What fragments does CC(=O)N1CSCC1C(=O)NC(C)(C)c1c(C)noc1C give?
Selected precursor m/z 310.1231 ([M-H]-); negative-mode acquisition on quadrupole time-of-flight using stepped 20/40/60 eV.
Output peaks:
84.046 12 C4H6NO-
85.041 38 C3H5N2O-
102.002 20 C3H4NOS-
127.052 60 C5H7N2O2-
131.028 6 C4H7N2OS-
173.039 33 C6H9N2O2S-
222.125 60 C11H16N3O2-
234.126 5 C12H16N3O2-
239.086 59 C11H15N2O2S-
268.113 100 C12H18N3O2S-
310.123 53 C14H20N3O3S-
Ion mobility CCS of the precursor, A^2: 169.3
